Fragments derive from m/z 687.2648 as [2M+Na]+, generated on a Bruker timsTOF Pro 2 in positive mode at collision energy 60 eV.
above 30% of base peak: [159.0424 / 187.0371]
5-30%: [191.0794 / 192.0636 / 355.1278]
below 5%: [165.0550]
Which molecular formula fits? C17H20N2O5. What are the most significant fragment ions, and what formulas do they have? 191.0794 C8H12N2NaO2+; 187.0371 C9H8NaO3+; 159.0424 C8H8NaO2+. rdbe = 9. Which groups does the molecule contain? carboxylic acid; amide; methoxy; benzene ring. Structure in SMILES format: COc1ccc(C(NC(=O)c2cc(C(C)(C)C)on2)C(=O)O)cc1. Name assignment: 2-[(5-tert-butyl-1,2-oxazol-3-yl)formamido]-2-(4-methoxyphenyl)acetic acid.
